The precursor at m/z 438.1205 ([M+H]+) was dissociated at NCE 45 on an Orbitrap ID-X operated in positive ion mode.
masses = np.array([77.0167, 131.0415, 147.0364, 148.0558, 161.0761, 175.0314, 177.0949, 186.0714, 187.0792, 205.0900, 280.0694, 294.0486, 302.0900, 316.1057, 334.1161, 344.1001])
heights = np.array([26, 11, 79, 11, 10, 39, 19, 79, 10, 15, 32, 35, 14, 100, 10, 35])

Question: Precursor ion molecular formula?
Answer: C19H19F3N5O2S+
Question: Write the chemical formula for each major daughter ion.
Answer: 344.1001 C18H13F3N3O+; 316.1057 C17H13F3N3+; 280.0694 C13H9F3N3O+; 186.0714 C12H9FN+; 77.0167 CH5N2S+
Question: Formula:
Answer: C19H18F3N5O2S
Question: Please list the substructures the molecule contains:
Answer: amide, thioether, benzene ring, aryl fluoride
Question: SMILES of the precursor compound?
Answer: CC1OCC2(c3cc(NC(=O)c4cnc(C(F)F)cn4)ccc3F)N=C(N)SCC12
Question: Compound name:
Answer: Elenbecestat
